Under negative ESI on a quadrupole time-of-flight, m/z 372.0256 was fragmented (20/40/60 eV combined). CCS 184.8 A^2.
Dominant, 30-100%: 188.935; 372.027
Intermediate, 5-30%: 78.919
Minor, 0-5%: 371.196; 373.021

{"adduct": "[M-H]-", "formula": "C15H17BrFNO4", "precursor_ion": "C15H16BrFNO4-", "diagnostic_ions": "78.919 = bromide", "smiles": "CC(Oc1ccc(F)cc1Br)C(=O)N1CCCC(C(=O)O)C1"}
